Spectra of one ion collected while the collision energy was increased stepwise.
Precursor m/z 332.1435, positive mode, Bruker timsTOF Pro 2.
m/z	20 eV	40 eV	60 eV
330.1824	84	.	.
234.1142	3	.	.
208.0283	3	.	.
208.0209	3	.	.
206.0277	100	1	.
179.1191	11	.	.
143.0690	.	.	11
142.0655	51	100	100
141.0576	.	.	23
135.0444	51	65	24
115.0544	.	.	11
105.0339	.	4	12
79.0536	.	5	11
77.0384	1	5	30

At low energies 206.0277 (C10H8NO2S+) dominates the spectrum; 142.0655 (C10H8N+) does so at high energies.
1. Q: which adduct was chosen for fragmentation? [M+H]+
2. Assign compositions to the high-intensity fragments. 206.0277 C10H8NO2S+, 142.0655 C10H8N+, 141.0576 C10H7N+, 79.0536 C6H7+, 77.0384 C6H5+
3. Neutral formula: C17H21N3O2S
4. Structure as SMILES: C12CCCN1CCN(S(=O)(=O)Cc1cccc3cccnc13)C2
